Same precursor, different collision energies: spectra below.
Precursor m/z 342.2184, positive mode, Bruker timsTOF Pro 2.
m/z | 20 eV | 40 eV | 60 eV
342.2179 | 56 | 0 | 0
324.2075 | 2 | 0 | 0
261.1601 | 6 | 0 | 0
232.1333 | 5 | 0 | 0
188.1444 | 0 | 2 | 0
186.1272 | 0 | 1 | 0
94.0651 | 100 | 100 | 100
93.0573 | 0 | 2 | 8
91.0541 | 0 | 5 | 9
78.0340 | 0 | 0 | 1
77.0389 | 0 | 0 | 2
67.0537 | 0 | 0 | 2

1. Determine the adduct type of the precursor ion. [M+H]+
2. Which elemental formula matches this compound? C20H27N3O2
3. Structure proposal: Cn1cccc1CNC(=O)CC1(O)CCCN(Cc2ccccc2)C1
